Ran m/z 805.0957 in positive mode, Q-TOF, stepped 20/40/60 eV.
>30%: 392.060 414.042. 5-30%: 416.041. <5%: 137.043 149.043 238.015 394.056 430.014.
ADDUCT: [2M+Na]+
FORMULA: C16H16F3NO3S2
SMILES: O=S(=O)(c1ccccc1C(F)(F)F)N1CC(CO)C(c2ccsc2)C1
